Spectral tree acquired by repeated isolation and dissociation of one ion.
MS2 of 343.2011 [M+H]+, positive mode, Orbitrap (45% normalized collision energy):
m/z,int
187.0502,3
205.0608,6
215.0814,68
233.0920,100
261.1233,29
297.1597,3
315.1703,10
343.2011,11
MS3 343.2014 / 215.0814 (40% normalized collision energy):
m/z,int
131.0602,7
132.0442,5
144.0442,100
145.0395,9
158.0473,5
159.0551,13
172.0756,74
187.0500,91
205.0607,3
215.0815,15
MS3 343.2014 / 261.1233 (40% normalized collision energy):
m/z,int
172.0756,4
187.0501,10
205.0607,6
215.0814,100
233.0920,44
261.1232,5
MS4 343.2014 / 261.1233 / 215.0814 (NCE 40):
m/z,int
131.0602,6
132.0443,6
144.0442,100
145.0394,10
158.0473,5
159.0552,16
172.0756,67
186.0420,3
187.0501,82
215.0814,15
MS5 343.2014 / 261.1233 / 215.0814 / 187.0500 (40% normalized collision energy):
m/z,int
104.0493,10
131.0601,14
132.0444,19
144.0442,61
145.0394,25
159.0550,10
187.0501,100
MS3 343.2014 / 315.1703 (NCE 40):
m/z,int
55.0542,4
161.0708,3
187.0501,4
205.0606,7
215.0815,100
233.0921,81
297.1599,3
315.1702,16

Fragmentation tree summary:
C20H27N2O3+, minus C8H16O gives C12H11N2O2+
C20H27N2O3+, minus C6H10 gives C14H17N2O3+, minus C2H6O gives C12H11N2O2+, minus C2H4 gives C10H7N2O2+
C20H27N2O3+, minus C2H4 gives C18H23N2O3+
- Suggest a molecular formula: C20H26N2O3
- Report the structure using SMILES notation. C1(Nc2c(C(=O)OCC)cnc3ccc(OCC)cc23)CCCCC1
- Known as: ethyl 4-(cyclohexylamino)-6-ethoxy-3-quinolinecarboxylate
